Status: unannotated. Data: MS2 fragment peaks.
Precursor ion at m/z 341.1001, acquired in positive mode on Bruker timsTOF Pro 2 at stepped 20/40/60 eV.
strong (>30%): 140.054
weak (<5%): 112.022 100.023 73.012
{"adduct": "[M+H]+", "formula": "C15H20N2O3S2", "smiles": "COc1ccc(C)cc1S(=O)(=O)NC(C)(C)c1nc(C)cs1", "name": "2-methoxy-5-methyl-N-[2-(4-methyl-1,3-thiazol-2-yl)propan-2-yl]benzene-1-sulfonamide"}
